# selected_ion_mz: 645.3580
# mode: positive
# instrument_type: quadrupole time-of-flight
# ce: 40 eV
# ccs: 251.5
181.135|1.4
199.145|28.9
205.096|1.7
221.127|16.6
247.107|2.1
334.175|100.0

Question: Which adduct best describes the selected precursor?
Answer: [2M+Na]+
Question: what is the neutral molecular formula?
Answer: C15H25N3O4
Question: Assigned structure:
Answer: COCc1cc(CN2CCCC(O)(CC(=O)N(C)C)C2)no1
